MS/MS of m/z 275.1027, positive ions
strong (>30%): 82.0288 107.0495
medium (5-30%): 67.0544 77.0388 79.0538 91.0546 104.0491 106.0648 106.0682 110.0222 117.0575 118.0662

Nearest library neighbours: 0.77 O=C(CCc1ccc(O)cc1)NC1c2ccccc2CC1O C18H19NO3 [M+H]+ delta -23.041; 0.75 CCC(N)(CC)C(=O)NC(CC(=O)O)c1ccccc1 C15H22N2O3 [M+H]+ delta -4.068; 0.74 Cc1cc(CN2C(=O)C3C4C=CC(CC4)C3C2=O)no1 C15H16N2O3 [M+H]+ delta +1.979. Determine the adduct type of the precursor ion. [M+H]+. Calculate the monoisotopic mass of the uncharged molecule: 274.0954. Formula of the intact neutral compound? C14H14N2O4. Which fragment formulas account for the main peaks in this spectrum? 118.0662 C8H8N+, 117.0575 C8H7N+, 110.0222 C5H4NO2+, 106.0648 C7H8N+, 91.0546 C7H7+, 82.0288 C4H4NO+, 79.0538 C6H7+, 77.0388 C6H5+. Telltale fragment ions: 91.0546 = benzyl/tropylium; 77.0388 = phenyl. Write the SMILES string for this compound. c1cc(CCC(=O)O)ccc1NC(=O)c1cc(C)no1. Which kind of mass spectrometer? Bruker timsTOF Pro 2. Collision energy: 60 eV. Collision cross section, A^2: 165.7.
